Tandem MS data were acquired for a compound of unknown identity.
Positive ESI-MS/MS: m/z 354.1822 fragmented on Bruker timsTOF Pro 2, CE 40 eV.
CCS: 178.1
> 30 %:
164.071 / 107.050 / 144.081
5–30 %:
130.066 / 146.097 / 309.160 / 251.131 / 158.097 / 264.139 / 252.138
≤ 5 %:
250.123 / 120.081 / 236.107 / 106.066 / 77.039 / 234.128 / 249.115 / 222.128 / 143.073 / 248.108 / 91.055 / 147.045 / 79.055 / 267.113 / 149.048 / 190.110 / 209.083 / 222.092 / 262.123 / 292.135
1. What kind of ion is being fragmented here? [M+H]+
2. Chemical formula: C20H23N3O3
3. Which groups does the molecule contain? amide, aniline nitrogen, benzene ring
4. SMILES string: CC1CC(C(N)=O)c2ccccc2N1Cc1cccc(OCC(N)=O)c1
